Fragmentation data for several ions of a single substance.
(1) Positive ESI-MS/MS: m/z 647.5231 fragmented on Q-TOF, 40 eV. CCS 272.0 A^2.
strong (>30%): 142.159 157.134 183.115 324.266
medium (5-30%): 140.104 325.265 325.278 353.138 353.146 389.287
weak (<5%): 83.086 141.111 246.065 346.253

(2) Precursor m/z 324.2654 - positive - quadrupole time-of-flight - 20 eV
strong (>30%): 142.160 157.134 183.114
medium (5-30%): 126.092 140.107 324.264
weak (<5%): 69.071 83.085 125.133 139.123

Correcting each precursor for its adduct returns 323.2579 from 647.5231 as [2M+H]+; 323.2581 from 324.2654 as [M+H]+.
formula	C18H33N3O2
fragments	from the [M+H]+ precursor, 183.114 C9H15N2O2+; 157.134 C8H17N2O+; 142.160 C9H20N+; 140.107 C8H14NO+; 126.092 C7H12NO+
smiles	CCC1CCCCC1CNC(=O)NC1CCC(C(=O)NC)CC1
